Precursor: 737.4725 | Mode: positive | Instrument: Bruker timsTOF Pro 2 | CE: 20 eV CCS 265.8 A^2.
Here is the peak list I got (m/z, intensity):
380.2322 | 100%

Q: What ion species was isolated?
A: [2M+Na]+
Q: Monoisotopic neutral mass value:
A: 357.2416
Q: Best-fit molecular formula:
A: C21H31N3O2
